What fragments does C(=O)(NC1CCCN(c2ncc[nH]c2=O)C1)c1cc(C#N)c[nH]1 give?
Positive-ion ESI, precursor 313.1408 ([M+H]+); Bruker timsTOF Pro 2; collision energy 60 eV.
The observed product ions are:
peak_list:
  150.067: 100  # C7H8N3O+
  124.051: 67  # C5H6N3O+
  105.045: 45  # C6H5N2+
  97.040: 37  # C4H5N2O+
  84.080: 35  # C5H10N+
  119.024: 35  # C6H3N2O+
  136.051: 30  # C6H6N3O+
  178.098: 25  # C9H12N3O+
  69.044: 25  # C3H5N2+
  91.029: 20  # C5H3N2+
  80.049: 20  # C5H6N+
  95.024: 19  # C4H3N2O+
Ion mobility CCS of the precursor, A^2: 178.1
